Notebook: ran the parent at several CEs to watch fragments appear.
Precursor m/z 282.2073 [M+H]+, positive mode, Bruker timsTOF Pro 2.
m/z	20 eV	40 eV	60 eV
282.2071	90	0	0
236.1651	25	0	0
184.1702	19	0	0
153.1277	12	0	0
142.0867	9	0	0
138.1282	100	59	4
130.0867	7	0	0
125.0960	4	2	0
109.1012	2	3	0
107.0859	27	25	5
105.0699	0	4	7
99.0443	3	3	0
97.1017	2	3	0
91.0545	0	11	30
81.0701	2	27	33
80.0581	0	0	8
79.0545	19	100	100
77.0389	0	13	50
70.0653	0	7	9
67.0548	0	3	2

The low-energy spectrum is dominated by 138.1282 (C9H16N+), the high-energy spectrum by 79.0545 (C6H7+).
Can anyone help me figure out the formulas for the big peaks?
236.1651 C14H22NO2+, 184.1702 C11H22NO+, 153.1277 C10H17O+, 138.1282 C9H16N+, 107.0859 C8H11+, 91.0545 C7H7+, 81.0701 C6H9+, 79.0545 C6H7+
Anyone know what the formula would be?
C16H27NO3
Resolved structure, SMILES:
CCOC1CC(N(C)C(=O)C2CCOC2)C12CCCC2
